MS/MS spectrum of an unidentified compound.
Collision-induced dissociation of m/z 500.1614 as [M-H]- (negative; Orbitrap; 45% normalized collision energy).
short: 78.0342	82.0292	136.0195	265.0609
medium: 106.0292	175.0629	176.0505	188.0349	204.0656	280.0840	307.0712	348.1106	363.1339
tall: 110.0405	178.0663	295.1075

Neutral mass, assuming [M-H]-: 500.1614 + 1.0073 = 501.1687 Da.
Formula: C28H24FN3O5, -2.6 ppm, RDBE 18 (one of 180 candidates at 5 ppm).
Fragment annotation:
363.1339 C21H19N2O4-, loss of C7H4FNO
307.0712 C17H11N2O4-, loss of C11H12FNO
295.1075 C17H15N2O3-, loss of C11H8FNO2
280.0840 C16H12N2O3-, loss of C12H11FNO2
110.0405 C6H5FN-, loss of C22H18N2O5
Matched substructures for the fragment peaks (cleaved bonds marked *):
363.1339 *C1(C(=O)Nc2ccc(Oc3ccnc4cc(OC)c(OC)cc34)cc2)CC1
295.1075 *Nc1ccc(Oc2ccnc3cc(OC)c(OC)cc23)cc1
110.0405 *Nc1ccc(F)cc1
Thus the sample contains Cabozantinib (C28H24FN3O5), drawn as COc1cc2nccc(Oc3ccc(NC(=O)C4(C(=O)Nc5ccc(F)cc5)CC4)cc3)c2cc1OC.
Class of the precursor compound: Ethers
